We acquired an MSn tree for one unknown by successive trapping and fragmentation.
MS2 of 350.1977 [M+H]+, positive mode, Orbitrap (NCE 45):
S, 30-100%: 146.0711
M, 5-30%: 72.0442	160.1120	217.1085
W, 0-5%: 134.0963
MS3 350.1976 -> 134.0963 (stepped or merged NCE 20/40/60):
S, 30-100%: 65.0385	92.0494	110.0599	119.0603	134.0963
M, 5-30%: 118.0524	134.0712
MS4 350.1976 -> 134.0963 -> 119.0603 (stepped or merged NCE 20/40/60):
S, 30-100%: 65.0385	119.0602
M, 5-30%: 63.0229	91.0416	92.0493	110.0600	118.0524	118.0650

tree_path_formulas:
C20H24N5O+ -(C11H12N4O)-> C9H12N+
Q: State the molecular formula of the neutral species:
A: C20H23N5O
Q: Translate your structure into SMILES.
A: c1nn(CC(=O)NCCN2CCc3ccccc3C2)c2ncc(C)cc12
